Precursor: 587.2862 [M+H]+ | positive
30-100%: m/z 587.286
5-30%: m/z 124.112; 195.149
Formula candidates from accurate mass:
C33H38N4O6 (-0.4 ppm), C24H47ClN4O8S (-2.4 ppm), C21H47ClF3N6O3PS (-3.3 ppm); 236 CHNOPSFCl formulas within 5 ppm
Candidate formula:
C33H38N4O6
Degree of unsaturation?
17
What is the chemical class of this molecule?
Camptothecins
State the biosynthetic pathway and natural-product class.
Alkaloids; Tryptophan alkaloids; Pyrroloquinoline alkaloids
Proposed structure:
CCc1c2c(nc3ccc(OC(=O)N4CCC(N5CCCCC5)CC4)cc13)-c1cc3c(c(=O)n1C2)COC(=O)C3(O)CC
Compound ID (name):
irinotecan
Instrument:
Orbitrap ID-X
CE:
NCE 20
